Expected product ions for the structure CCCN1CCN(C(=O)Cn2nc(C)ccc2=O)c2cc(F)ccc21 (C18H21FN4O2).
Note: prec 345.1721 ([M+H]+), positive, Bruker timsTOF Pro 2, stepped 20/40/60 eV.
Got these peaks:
95.061:10 105.045:5 123.056:100 151.052:78 152.075:5 195.130:12
